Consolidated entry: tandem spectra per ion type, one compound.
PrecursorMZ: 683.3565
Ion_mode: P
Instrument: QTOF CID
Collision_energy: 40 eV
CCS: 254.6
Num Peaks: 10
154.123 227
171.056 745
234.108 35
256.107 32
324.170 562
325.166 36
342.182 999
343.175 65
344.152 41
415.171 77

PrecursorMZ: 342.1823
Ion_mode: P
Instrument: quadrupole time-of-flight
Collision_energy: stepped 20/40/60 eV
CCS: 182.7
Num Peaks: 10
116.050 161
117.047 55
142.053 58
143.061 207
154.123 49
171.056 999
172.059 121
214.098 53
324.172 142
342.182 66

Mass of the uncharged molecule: 341.1746 from 683.3565 as [2M+H]+, 341.1750 from 342.1823 as [M+H]+.
Question: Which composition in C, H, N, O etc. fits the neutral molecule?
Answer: C19H23N3O3
Question: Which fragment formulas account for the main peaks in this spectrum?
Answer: from the [M+H]+ precursor, 324.172 C19H22N3O2+; 171.056 C10H7N2O+; 143.061 C9H7N2+; 142.053 C9H6N2+; 116.050 C8H6N+
Question: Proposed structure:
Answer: C1CN(C(=O)c2ccc(-n3cccn3)cc2)C(C2CCCC2O)CO1
